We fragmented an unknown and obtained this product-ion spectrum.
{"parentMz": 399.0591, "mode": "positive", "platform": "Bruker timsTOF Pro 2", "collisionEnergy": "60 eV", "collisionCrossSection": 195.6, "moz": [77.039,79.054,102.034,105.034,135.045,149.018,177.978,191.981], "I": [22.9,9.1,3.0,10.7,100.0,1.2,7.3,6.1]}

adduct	[M+H]+
formula	C18H14N4O3S2
smiles	C1Oc2ccc(CNC(=O)CSc3nnc4sc5ccccc5n34)cc2O1
